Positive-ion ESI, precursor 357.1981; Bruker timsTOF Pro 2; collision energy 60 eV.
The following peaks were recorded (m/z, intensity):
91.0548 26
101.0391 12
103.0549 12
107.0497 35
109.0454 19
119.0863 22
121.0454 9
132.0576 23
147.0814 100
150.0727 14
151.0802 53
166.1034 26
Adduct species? [M+H]+. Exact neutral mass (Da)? 356.1900. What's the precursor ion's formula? C21H26FN2O2+. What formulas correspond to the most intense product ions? 166.1034 C10H13FN+; 151.0802 C9H10FN+; 109.0454 C7H6F+. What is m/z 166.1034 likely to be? C10H13FN+. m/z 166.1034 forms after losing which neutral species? C11H13NO2. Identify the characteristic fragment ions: 109.0454 = fluorobenzyl. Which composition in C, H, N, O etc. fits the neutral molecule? C21H25FN2O2. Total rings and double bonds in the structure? 10. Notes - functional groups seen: amide; phenol; tertiary amine; benzene ring; aryl fluoride. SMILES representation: CN(C)CC(NC(=O)C1CCCc2c(O)cccc21)c1ccc(F)cc1.
